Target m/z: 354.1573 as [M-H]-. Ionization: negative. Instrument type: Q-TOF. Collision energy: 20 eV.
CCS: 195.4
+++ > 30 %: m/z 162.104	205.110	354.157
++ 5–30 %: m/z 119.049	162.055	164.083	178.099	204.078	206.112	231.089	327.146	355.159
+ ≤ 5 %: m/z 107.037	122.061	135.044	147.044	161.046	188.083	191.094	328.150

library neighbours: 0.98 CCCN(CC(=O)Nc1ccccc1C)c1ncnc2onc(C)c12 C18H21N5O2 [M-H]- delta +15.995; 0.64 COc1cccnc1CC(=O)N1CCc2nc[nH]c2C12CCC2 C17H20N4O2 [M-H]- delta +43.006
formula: C18H21N5O3
groups: amide; methoxy; benzene ring; pyrimidine
smiles: n1cnc(N(CCC)CC(=O)Nc2ccccc2OC)c2c(C)noc12
name: N-(2-methoxyphenyl)-2-({3-methyl-[1,2]oxazolo[5,4-d]pyrimidin-4-yl}(propyl)amino)acetamide
